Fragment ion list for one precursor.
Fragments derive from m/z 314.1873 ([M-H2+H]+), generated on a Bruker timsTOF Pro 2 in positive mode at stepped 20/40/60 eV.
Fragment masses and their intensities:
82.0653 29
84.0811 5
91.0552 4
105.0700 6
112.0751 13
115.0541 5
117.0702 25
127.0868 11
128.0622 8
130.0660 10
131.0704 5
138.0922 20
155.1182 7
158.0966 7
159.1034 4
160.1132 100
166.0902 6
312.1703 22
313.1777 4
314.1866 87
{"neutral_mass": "315.1947", "formula": "C18H25N3O2", "rdbe": "8", "groups": "amide; tertiary amine; benzene ring; piperidine", "smiles": "CC(C(=O)N1CCC(C(N)=O)CC1)N1CCc2ccccc2C1"}
